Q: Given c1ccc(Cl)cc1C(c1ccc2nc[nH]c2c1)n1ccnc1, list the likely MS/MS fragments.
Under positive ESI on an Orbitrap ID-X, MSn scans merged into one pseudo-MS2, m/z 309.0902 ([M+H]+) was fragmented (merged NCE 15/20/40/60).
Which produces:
m/z: 150.0463 Int.: 7, m/z: 151.0541 Int.: 9, m/z: 169.0647 Int.: 12, m/z: 177.0573 Int.: 8, m/z: 178.0651 Int.: 11, m/z: 205.0760 Int.: 76 (C14H9N2+), m/z: 206.0838 Int.: 79 (C14H10N2+), m/z: 241.0524 Int.: 100 (C14H10ClN2+)
